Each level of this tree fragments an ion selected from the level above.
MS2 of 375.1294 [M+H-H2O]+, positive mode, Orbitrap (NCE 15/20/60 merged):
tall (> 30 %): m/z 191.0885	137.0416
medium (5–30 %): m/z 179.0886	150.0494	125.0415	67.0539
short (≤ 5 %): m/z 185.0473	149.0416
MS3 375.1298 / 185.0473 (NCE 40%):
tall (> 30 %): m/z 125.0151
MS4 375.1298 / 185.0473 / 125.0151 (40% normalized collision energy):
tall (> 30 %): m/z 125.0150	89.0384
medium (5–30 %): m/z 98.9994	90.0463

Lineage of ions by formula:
C20H24ClN2OS+, minus C12H14S gives C8H10ClN2O+, minus CH4N2O gives C7H6Cl+
- So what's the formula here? C20H25ClN2O2S
- Inferred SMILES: CC(O)c1ccc(C2(CNC(=O)NCc3ccc(Cl)cc3)CCCC2)s1
